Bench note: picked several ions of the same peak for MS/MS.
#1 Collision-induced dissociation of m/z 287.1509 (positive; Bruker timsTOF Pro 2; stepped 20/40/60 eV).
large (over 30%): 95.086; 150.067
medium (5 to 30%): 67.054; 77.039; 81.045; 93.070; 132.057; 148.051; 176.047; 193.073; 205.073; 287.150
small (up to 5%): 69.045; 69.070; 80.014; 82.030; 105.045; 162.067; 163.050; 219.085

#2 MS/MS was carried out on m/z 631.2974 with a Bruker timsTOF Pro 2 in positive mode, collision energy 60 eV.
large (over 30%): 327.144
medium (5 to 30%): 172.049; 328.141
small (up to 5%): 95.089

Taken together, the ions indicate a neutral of 304.1542 from 287.1509 as [M+H-H2O]+; 304.1541 from 631.2974 as [2M+Na]+.
FORMULA: C15H20N4O3
FRAGMENTS: from the [M+H-H2O]+ precursor, 205.073 C9H9N4O2+; 150.067 C7H8N3O+; 95.086 C7H11+; 81.045 C4H5N2+; 67.054 C5H7+
SMILES: CC1(C)CCC(CNC(=O)c2cc(Cn3cccn3)on2)O1
